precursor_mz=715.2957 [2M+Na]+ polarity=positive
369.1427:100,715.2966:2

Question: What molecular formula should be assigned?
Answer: C18H22N2O5
Question: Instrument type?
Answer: Bruker timsTOF Pro 2
Question: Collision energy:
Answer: 20/40/60 eV combined
Question: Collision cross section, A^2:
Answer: 274.8
